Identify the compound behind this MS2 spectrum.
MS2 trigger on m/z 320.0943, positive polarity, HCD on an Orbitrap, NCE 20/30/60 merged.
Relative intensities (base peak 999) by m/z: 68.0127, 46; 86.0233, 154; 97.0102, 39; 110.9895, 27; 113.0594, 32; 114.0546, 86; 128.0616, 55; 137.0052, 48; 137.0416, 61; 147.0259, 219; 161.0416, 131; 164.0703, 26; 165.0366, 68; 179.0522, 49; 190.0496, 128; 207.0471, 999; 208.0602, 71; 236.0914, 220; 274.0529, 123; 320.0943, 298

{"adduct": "[M+H]+", "neutral_mass": "319.0878", "precursor_ion": "C16H18NO4S+", "formula": "C16H17NO4S", "rdbe": "9", "groups": "ester; ketone; thiophene", "smiles": "CCOC(=O)C1=C(N)OC2=C(C(=O)CCC2)C1c1cccs1"}
